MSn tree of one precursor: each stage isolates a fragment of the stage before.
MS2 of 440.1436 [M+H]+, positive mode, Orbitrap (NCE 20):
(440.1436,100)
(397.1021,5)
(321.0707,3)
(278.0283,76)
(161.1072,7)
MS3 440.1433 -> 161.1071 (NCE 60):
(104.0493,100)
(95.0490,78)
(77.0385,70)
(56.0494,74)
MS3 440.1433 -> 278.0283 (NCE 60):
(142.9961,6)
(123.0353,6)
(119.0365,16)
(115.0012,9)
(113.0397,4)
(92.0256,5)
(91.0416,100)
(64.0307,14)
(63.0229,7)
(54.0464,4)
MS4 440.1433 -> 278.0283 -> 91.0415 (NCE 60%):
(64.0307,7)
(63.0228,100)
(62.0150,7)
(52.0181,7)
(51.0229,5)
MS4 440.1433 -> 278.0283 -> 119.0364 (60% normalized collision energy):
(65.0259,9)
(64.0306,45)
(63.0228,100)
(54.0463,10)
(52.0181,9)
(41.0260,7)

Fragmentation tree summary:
C23H23FN3O3S+ -(C13H10FNO3S)-> C10H13N2+
C23H23FN3O3S+ -(C10H14N2)-> C13H9FNO3S+ -(C7H4FO3S)-> C6H5N+
C23H23FN3O3S+ -(C10H14N2)-> C13H9FNO3S+ -(C6H4FO2S)-> C7H5NO+
Question: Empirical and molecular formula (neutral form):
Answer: C23H22FN3O3S
Question: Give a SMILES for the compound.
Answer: O=C(c1cccc(NS(=O)(=O)c2cccc(F)c2)c1)N1CCN(c2ccccc2)CC1
